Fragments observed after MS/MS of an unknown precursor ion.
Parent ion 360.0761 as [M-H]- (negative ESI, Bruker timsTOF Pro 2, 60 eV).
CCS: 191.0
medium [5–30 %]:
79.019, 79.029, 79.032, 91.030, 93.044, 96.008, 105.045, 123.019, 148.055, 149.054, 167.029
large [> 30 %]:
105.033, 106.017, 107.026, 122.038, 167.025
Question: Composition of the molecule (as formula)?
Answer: C17H16ClN3O4
Question: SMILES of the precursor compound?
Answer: CC1C(c2cccc(Cl)c2)OCCN1C(=O)c1cnc(C(=O)O)cn1
